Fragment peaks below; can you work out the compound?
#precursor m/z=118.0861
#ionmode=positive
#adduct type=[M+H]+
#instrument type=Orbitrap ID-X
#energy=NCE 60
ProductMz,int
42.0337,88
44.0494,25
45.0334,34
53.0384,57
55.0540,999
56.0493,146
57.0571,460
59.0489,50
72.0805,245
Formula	C5H11NO2
Smiles	CC(C)C(N)C(=O)O
Name	L-valine
Reported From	Caenorhabditis elegans, Pisum sativum, Solanum lycopersicum, Punica granatum and others
